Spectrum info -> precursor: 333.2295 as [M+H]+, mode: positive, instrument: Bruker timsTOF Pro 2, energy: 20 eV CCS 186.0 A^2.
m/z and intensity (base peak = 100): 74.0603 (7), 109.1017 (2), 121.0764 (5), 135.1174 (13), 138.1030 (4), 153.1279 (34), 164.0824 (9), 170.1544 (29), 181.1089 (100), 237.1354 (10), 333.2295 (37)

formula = C18H28N4O2
smiles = O=C(NC1CCc2[nH]ncc2C1)NC1CCOC2(CCCCC2)C1
